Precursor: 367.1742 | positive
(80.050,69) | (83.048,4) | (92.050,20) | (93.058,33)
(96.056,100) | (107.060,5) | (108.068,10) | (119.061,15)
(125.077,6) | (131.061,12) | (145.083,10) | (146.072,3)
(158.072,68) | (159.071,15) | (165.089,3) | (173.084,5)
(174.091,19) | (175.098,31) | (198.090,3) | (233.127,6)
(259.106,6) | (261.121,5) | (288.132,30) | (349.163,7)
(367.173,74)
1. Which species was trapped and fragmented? [M+H]+
2. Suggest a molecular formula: C18H21F3N4O
3. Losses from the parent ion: H2O (water) to 349.163
4. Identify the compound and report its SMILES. c1cnccc1Cn1cc(NC(=O)CC2CCC(C(F)(F)F)CC2)cn1
5. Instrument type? Bruker timsTOF Pro 2
6. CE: 40 eV
7. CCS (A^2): 188.2
